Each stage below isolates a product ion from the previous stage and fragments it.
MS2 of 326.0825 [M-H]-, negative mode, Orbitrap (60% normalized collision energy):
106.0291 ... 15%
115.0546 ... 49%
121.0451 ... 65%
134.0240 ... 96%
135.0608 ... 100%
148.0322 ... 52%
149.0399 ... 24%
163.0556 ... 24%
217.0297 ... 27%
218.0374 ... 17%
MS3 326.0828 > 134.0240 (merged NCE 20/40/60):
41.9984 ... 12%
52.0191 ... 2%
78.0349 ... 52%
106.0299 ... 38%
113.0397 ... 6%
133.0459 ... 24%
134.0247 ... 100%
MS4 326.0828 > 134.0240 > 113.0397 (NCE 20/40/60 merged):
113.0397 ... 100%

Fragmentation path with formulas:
C18H13FNO4- -(C11H9FO2)-> C7H4NO2-
- What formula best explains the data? C18H14FNO4
- SMILES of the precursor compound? CC(=O)C1=C(O)C(=O)N(c2ccc(O)cc2)C1c1cccc(F)c1
